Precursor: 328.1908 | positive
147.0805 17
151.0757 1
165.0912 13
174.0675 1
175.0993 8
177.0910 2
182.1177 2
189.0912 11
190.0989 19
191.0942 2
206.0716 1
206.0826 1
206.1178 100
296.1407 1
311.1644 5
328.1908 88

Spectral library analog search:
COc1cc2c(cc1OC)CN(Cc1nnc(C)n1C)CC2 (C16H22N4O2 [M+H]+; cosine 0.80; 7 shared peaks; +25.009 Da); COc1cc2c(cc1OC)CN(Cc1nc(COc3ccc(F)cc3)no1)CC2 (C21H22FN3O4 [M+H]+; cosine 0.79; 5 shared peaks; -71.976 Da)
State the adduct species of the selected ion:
[M+H]+
Composition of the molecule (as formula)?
C20H25NO3
Top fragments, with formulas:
311.1644 C20H23O3+, 206.1178 C12H16NO2+, 190.0989 C12H14O2+, 189.0912 C12H13O2+, 175.0993 C11H13NO+, 165.0912 C10H13O2+, 147.0805 C10H11O+
Structure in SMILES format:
c12cc(OC)c(OC)cc1C(COc1ccc(CC)cc1)NCC2
Instrument:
Orbitrap ID-X
Energy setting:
NCE 20
